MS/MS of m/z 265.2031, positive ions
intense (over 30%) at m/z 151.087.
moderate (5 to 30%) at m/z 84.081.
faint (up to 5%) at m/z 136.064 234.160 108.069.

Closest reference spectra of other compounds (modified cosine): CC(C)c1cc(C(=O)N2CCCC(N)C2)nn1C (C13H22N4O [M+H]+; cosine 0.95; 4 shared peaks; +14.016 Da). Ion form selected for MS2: [M+H]+. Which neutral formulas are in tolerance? C14H24N4O (+3.1 ppm), C12H29N2O2P (-3.2 ppm), C13H29ClN2O (-3.9 ppm); 7 CHNOPSFCl formulas within 10 ppm. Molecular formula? C14H24N4O. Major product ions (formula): 234.160 C13H20N3O+; 151.087 C8H11N2O+; 136.064 C7H8N2O+; 84.081 C5H10N+. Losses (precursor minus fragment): CH5N (methylamine) to 234.160. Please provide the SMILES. C1(NC)CCCN(C(=O)c2cc(C(C)C)n(C)n2)C1. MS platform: Bruker timsTOF Pro 2. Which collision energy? 40 eV. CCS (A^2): 168.4.
